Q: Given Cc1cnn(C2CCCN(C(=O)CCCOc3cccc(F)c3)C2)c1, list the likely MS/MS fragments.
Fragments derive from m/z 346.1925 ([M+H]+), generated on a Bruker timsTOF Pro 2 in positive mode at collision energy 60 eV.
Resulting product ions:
# TALL, > 30 %
84.081 [C5H10N+]
# MEDIUM, 5–30 %
82.029 [C4H4NO+]	110.061	152.108
# SHORT, ≤ 5 %
69.034 [C4H5O+]	82.065 [C5H8N+]	95.029 [C6H4F+]	98.060 [C5H8NO+]	124.075 [C7H10NO+]	125.040 [C7H6FO+]
CCS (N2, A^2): 172.2
